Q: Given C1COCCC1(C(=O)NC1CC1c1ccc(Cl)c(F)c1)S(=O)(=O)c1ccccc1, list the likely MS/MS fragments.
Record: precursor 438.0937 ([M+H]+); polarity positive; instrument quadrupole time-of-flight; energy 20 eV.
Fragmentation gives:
125.006;100 = C6H5OS+
128.072;2 = C6H10NO2+
169.022;45 = C9H7ClF+
195.048;7
198.048;6 = C10H10ClFN+
223.043;8 = C11H11O3S+
225.058;8 = C11H13O3S+
253.053;5 = C12H13O4S+
266.075;42 = C14H14ClFNO+
270.079;5 = C12H16NO4S+
296.085;28 = C15H16ClFNO2+
297.092;20
313.088;4
438.095;25 = C21H22ClFNO4S+
